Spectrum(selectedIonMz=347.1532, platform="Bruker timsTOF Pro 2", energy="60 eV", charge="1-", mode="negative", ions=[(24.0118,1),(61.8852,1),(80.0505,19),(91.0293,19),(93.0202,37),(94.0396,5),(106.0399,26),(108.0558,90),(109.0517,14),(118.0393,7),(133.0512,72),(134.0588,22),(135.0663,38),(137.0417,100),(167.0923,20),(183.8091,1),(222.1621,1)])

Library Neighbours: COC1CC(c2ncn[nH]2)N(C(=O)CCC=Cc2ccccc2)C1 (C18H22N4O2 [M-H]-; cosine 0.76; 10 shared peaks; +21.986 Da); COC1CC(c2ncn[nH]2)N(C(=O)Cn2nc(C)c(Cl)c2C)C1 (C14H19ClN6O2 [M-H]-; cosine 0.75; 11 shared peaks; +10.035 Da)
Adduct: [M-H]-
Formula: C17H21FN4O3
Fragments: 137.0417 C8H6FO-; 133.0512 C6H5N4-; 108.0558 C5H6N3-
Smiles: COc1ccc(CCC(=O)N2CC(OC)CC2c2ncn[nH]2)cc1F
